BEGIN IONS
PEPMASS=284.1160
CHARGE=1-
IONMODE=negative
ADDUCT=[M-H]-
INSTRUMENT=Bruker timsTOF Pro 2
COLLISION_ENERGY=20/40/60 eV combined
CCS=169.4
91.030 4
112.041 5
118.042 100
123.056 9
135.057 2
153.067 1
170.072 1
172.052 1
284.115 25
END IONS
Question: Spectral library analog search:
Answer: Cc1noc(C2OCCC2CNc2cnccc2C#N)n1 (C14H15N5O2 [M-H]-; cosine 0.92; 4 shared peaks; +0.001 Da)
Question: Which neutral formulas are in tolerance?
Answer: C11H24FNO2S2 (+0.1 ppm), C8H21Cl2N7 (-1.0 ppm), C14H15N5O2 (+2.5 ppm), C13H20ClN3O2 (-4.0 ppm), C8H17F2N5O4 (-5.6 ppm); 21 CHNOPSFCl formulas within 10 ppm
Question: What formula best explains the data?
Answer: C14H15N5O2
Question: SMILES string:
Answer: Cc1noc(C2OCCC2CNc2cccnc2C#N)n1
